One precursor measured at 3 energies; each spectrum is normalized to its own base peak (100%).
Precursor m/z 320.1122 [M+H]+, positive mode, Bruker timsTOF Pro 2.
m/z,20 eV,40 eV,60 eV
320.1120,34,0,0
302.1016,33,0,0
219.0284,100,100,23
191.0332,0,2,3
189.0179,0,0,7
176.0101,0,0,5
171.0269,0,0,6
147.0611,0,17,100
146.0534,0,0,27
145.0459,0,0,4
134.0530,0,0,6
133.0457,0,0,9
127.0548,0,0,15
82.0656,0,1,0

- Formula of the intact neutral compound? C17H18FNO2S
- Structure, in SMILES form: Cc1sc(C(=O)N2CCC(C)(O)C2)cc1-c1ccc(F)cc1
